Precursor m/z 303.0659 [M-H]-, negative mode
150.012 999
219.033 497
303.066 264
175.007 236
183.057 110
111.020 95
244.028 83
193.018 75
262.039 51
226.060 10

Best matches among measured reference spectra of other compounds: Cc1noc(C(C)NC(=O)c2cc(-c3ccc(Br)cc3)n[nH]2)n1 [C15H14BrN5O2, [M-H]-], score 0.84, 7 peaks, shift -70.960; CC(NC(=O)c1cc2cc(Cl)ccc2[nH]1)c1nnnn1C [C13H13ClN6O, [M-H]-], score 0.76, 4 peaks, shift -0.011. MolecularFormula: C14H13ClN4O2. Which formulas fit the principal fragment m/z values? 219.033 C11H8ClN2O-; 175.007 C9H4ClN2-; 150.012 C8H5ClN-. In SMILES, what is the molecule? Cc1noc(C(C)NC(=O)c2[nH]c3ccccc3c2Cl)n1. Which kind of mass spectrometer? Bruker timsTOF Pro 2. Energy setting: 20/40/60 eV combined. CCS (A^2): 174.5.
